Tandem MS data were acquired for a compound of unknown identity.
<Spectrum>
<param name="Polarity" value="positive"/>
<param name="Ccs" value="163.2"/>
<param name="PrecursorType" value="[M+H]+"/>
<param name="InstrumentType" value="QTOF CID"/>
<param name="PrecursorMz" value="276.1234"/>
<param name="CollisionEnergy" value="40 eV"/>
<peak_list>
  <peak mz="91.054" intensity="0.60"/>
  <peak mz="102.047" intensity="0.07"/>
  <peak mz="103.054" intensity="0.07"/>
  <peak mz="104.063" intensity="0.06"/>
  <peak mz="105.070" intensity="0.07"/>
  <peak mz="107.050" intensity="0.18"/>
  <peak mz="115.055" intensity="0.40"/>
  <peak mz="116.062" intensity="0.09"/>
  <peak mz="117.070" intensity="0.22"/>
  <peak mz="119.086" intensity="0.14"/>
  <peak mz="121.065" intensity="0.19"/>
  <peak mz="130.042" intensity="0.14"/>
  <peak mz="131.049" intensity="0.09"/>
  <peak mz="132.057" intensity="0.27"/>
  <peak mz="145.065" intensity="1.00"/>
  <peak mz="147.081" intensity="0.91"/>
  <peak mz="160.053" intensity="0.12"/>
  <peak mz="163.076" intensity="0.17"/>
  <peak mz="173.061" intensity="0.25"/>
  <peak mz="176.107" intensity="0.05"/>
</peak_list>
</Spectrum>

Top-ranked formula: C15H17NO4
Give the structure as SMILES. COc1ccc(C2C(C(=O)O)CC(=O)N2C2CC2)cc1
